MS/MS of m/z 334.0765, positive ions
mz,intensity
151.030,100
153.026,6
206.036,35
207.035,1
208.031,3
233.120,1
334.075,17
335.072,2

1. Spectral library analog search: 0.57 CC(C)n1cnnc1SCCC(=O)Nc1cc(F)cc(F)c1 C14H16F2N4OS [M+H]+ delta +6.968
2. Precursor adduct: [M+Na]+
3. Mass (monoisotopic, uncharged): 311.0875
4. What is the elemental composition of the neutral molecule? C12H17N5OS2
5. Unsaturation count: 7
6. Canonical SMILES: c1scnc1CN(C)C(=O)Nc1nnc(C(C)(C)C)s1
7. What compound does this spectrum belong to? 1-(5-tert-butyl-1,3,4-thiadiazol-2-yl)-3-methyl-3-[(1,3-thiazol-4-yl)methyl]urea
8. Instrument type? Bruker timsTOF Pro 2
9. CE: 20 eV
10. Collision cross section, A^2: 183.4
